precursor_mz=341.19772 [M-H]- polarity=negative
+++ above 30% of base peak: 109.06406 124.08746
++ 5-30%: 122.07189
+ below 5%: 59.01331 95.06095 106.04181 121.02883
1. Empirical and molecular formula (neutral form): C19H26N4O2
2. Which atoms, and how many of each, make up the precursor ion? C19H25N4O2-
3. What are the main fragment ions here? 124.08746 C6H10N3-; 122.07189 C6H8N3-; 109.06406 C5H7N3-
4. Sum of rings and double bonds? 9
5. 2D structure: CCc1cc(NC(=O)N2CCCC2Cc2cccc(OC)c2)n(C)n1
6. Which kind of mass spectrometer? Orbitrap ID-X
7. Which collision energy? NCE 60%
